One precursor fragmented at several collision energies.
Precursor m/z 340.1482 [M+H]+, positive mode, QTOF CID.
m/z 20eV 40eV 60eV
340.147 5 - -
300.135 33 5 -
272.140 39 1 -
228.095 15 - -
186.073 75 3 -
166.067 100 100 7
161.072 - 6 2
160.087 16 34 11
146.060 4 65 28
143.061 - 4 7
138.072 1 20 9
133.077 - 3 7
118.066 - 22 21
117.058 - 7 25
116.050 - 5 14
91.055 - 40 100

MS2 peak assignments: 300.135 C16H18N3O3+; 228.095 C10H12F2N3O+; 186.073 C9H10F2NO+; 160.087 C9H10N3+; 146.060 C9H8NO+; 118.066 C8H8N+; 117.058 C8H7N+. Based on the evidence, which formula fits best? C16H19F2N3O3. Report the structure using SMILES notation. Cc1cccc(OC(F)F)c1NCc1noc(C2CCOCC2)n1.
